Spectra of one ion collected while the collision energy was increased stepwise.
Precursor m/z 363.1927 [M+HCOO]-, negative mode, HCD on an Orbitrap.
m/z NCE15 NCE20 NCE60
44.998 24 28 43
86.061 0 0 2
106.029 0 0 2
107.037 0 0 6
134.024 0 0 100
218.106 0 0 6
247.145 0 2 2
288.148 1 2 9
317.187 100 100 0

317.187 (C18H25N2O3-) dominates at low energy and 134.024 (C7H4NO2-) at high energy.
Provide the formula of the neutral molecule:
C18H26N2O3
Molecular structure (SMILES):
CCCC(=O)N1CCC(C(=O)Nc2ccc(OCC)cc2)CC1
